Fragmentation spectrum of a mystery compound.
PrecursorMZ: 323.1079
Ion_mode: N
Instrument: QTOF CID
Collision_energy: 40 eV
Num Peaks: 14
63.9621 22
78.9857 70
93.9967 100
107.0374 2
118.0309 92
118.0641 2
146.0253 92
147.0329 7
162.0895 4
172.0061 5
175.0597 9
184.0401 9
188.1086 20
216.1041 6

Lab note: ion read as [M-H]-, so M = 323.1079 + 1.0073 = 324.1152 Da.
Within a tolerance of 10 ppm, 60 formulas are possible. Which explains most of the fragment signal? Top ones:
C14H18FN4O2P +0.1 ppm, 92%
C13H14F2N6O2 +1.7 ppm, 79%
C15H20N2O4S +2.5 ppm, 100%
C9H21N6O3PS +5.6 ppm, 79%
Peak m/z 63.9621 is consistent with O2S-, a subformula of C15H20N2O4S but not of C14H18FN4O2P.
Record: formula C15H20N2O4S; mass accuracy +2.5 ppm; RDBE 7; chosen by fragment support.
Explained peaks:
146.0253 C8H4NO2-, loss of C7H15NO2S
118.0309 C7H4NO-, loss of C8H15NO3S
93.9967 CH4NO2S-, loss of C14H15NO2
78.9857 CH3O2S-, loss of C14H16N2O2
63.9621 O2S-, loss of C15H19N2O2
Assign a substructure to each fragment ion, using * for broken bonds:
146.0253 *c1ccc(C(=O)N(*)CC#C)o1
93.9967 *NS(C)(=O)=O
78.9857 *S(C)(=O)=O
Answer: N-cyclopentyl-5-(methanesulfonamidomethyl)-N-(prop-2-yn-1-yl)furan-2-carboxamide; C15H20N2O4S; C#CCN(C(=O)c1ccc(CNS(C)(=O)=O)o1)C1CCCC1
